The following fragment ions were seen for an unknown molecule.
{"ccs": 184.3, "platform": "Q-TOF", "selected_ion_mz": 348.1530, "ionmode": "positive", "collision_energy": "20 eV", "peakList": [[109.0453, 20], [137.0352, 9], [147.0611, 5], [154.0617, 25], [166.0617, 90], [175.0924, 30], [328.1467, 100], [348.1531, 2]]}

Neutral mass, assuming [M+H]+: 348.1530 - 1.0073 = 347.1457 Da.
The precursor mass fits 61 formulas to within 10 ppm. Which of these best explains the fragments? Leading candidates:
C15H20F3N3O3 +0.1 ppm, 100%
C16H24F2NO3P -1.3 ppm, 100%
C10H18FN9O4 -2.5 ppm, 100%
C18H19F2N3O2 +3.4 ppm, 100%
C13H20ClF2N7 +5.9 ppm, 100%
While C18H19F2N3O2 and C15H20F3N3O3 explain an equal share of the peaks, the assignment goes to C18H19F2N3O2 (+3.4 ppm, RDBE 10).
Formulas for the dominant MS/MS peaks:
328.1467 C18H19FN3O2+, loss of hydrogen fluoride (FH)
166.0617 C7H8N3O2+, loss of C11H12F2
154.0617 C6H8N3O2+, loss of C12H12F2
137.0352 C6H5N2O2+, loss of C12H15F2N
109.0453 C7H6F+, loss of C11H14FN3O2; fluorobenzyl
Likely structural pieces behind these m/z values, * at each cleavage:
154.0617 *N(*)C(=O)c1ccc(OC)nn1
137.0352 *C(=O)c1ccc(OC)nn1
Result: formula C18H19F2N3O2, SMILES COc1ccc(C(=O)N2CCC(C(F)c3ccccc3F)CC2)nn1
